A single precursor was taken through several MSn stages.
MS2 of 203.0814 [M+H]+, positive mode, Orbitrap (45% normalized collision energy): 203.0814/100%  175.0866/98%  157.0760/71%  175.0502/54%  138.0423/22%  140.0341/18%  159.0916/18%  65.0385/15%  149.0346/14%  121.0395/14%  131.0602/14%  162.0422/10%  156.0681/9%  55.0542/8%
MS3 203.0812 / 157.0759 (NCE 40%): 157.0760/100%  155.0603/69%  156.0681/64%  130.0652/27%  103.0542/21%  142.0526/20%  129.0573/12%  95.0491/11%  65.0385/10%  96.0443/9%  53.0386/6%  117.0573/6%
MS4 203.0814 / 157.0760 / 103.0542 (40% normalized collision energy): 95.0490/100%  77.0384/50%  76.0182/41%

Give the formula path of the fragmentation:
C11H11N2O2+, minus CH2O2 gives C10H9N2+, minus C2H2N2 gives C8H7+
1. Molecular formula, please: C11H10N2O2
2. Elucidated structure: O=C(O)c1ccc2nc(C3CC3)cn2c1
3. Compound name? 2-cyclopropylimidazo[1,2-a]pyridine-6-carboxylic acid
